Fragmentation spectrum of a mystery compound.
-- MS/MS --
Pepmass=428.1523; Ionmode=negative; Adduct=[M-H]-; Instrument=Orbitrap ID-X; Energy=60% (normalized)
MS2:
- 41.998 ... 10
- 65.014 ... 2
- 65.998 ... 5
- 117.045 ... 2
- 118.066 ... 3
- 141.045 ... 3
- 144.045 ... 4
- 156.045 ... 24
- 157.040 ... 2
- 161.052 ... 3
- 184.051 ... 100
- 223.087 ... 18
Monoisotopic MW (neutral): 429.1601. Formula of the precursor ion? C24H19FN5O2-. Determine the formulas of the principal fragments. 223.087 C14H11N2O-, 184.051 C10H6N3O-, 156.045 C10H6NO-, 144.045 C9H6NO-, 41.998 CNO-. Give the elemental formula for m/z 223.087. C14H11N2O-. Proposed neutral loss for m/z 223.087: C10H8FN3O. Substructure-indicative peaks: 41.998 = cyanate. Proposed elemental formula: C24H20FN5O2. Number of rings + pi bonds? 17. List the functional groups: amide, benzene ring, pyridine, pyrazole, aryl fluoride. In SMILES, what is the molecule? [nH]1ncc(C(=O)NC(C)c2ccc(NC(=O)c3ccncc3)cc2)c1-c1ccccc1F.
